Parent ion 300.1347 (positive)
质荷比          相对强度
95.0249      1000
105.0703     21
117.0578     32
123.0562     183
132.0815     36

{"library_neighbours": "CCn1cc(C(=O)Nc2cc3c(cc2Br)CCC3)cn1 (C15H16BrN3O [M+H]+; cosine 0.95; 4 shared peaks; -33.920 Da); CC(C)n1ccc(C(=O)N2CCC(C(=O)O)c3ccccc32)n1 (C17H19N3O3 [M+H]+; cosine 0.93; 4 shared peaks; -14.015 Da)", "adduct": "[M+H]+", "neutral_mass": "299.1270", "candidate_formulas": "C16H17N3O3 (+1.4 ppm), C10H23Cl2N5O (-1.8 ppm), C11H17F4N3O2 (+5.8 ppm), C16H17F4N (-7.7 ppm), C13H21N3O3S (-9.8 ppm); 32 CHNOPSFCl formulas within 10 ppm", "formula": "C16H17N3O3", "fragments": "132.0815 C9H10N+, 123.0562 C6H7N2O+, 95.0249 C4H3N2O+", "smiles": "CCn1cc(C(=O)N2CCc3ccccc3C2C(=O)O)cn1", "name": "2-(1-ethyl-1H-pyrazole-4-carbonyl)-1,2,3,4-tetrahydroisoquinoline-1-carboxylic acid", "instrument": "Bruker timsTOF Pro 2", "collision_energy": "60 eV", "ccs": "169.0"}
